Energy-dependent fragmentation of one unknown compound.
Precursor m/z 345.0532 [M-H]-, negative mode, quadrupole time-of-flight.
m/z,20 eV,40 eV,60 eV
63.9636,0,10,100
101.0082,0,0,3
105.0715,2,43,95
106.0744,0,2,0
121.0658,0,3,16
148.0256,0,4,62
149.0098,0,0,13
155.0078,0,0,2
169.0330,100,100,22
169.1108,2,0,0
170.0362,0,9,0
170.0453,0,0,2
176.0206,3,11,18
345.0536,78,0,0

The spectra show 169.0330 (C8H9O2S-) as the strongest signal at low energy, with 63.9636 (O2S-) taking its place at high energy.
1. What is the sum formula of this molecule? C14H13F3N2O3S
2. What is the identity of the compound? 2,5-dimethyl-N-[2-oxo-5-(trifluoromethyl)-1,2-dihydropyridin-3-yl]benzene-1-sulfonamide
3. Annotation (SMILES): Cc1ccc(C)c(S(=O)(=O)Nc2cc(C(F)(F)F)c[nH]c2=O)c1
